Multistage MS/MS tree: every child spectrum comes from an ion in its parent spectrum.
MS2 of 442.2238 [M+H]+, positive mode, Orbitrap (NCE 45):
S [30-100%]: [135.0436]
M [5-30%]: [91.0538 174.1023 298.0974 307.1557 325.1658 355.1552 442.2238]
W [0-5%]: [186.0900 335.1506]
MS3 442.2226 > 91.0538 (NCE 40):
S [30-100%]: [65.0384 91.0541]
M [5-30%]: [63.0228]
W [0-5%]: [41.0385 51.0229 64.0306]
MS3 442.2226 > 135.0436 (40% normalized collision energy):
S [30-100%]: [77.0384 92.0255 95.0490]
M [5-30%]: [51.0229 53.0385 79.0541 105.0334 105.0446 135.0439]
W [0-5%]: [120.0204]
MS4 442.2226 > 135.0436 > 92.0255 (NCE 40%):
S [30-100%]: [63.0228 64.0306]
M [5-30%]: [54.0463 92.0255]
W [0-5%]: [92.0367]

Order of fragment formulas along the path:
C26H28N5O2+ -(C19H21N5O2)-> C7H7+
C26H28N5O2+ -(C18H21N5)-> C8H7O2+ -(C2H3O)-> C6H4O+
{"formula": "C26H27N5O2", "class": "Organoheterocyclic compounds > Piperidines", "smiles": "COc1ccccc1C(=O)N1CCCC2(C1)Nc1cccnc1N=C2NCc1ccccc1"}
